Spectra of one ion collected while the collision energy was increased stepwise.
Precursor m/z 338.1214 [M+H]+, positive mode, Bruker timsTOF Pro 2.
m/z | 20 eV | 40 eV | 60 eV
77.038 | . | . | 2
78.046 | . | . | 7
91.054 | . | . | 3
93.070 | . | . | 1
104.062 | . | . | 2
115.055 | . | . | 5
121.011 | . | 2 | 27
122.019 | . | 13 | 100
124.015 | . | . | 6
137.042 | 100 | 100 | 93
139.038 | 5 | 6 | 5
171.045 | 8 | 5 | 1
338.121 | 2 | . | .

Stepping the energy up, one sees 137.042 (C8H9S+) lose its lead to 122.019 (C7H6S+).
1. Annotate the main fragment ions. 137.042 C8H9S+, 122.019 C7H6S+, 121.011 C7H5S+
2. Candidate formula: C20H19NO2S
3. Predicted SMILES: CSc1ccc(CN(C)C(=O)c2cc3ccccc3cc2O)cc1
